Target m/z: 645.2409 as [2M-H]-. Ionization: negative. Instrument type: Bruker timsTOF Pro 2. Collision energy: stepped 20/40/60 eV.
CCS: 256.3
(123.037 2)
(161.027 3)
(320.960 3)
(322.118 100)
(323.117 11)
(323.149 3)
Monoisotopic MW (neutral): 323.1245. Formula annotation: C16H16F3N3O. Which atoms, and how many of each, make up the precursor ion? C32H31F6N6O2-. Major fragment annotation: 322.118 C16H15F3N3O-. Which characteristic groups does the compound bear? amide; benzene ring; pyrazole; trifluoromethyl. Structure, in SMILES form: Cc1ccccc1CC(=O)N1CCc2[nH]nc(C(F)(F)F)c2C1.
